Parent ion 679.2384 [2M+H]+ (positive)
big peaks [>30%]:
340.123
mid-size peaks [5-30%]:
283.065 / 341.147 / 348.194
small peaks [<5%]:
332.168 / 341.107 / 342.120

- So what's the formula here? C17H17N5OS
- Label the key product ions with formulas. 340.123 C17H18N5OS+; 283.065 C14H11N4OS+
- 2D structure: O=C(NC1CC1)c1ccc(NCc2nc(-c3cccs3)n[nH]2)cc1
- What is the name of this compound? N-cyclopropyl-4-({[3-(thiophen-2-yl)-1H-1,2,4-triazol-5-yl]methyl}amino)benzamide
- Which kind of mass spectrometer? Bruker timsTOF Pro 2
- Energy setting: 20 eV
- Collision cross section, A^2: 246.8
